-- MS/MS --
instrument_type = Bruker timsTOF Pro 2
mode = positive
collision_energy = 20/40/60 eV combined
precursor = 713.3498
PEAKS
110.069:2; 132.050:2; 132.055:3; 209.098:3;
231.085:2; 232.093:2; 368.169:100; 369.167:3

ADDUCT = [2M+Na]+
FORMULA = C17H23N5O3
PRECURSOR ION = C34H46N10NaO6+
FRAGMENTS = 368.169 C17H23N5NaO3+; 132.055 C7H6N3+
GROUPS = amide; methoxy; pyrrolidine
SMILES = C1CCCCc2c(C(=O)N3CC(OC)CC3c3nncn3C)noc21
